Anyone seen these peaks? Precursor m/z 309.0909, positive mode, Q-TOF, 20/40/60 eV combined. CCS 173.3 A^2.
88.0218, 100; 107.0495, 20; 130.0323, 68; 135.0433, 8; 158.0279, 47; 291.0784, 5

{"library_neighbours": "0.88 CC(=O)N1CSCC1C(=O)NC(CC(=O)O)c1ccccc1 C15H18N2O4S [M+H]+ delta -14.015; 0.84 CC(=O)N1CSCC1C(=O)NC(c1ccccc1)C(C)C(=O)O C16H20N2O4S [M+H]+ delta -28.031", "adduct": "[M+H]+", "neutral_mass": "308.0831", "formula": "C14H16N2O4S", "fragments": "291.0784 C14H15N2O3S+, 158.0279 C6H8NO2S+, 135.0433 C8H7O2+, 130.0323 C5H8NOS+, 107.0495 C7H7O+, 88.0218 C3H6NS+", "smiles": "CC(=O)N1CSCC1C(=O)NCc1ccc(C(=O)O)cc1"}
